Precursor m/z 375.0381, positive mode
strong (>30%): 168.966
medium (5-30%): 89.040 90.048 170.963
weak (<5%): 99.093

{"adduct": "[M+H]+", "formula": "C14H19BrN2O3S", "fragments": "168.966 C7H6Br+, 90.048 C7H6+, 89.040 C7H5+", "groups": "amide; sulfone; secondary amine; benzene ring; piperazine; aryl bromide", "smiles": "CC1CN(C(=O)CS(=O)(=O)Cc2cccc(Br)c2)CCN1", "instrument": "Bruker timsTOF Pro 2", "collision_energy": "60 eV", "ccs": "174.8"}
